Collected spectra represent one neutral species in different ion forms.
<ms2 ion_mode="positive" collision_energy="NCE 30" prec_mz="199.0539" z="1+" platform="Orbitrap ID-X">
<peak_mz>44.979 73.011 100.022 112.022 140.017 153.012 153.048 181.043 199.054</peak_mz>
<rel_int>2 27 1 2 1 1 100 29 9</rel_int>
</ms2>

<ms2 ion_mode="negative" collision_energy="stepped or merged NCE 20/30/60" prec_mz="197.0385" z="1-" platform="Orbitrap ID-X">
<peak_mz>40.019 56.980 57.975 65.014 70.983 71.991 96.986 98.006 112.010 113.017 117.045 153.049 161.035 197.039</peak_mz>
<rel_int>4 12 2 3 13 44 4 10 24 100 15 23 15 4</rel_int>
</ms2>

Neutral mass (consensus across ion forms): 198.0466 from 199.0539 as [M+H]+, 198.0458 from 197.0385 as [M-H]-
- Which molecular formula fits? C8H10N2O2S
- What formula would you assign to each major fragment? from the [M-H]- precursor, 153.049 C7H9N2S-; 113.017 C4H5N2S-; 112.010 C4H4N2S-; 98.006 C4H4NS-; 40.019 C2H2N-
- Identify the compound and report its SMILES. Cc1nsc(NC2CC2)c1C(=O)O
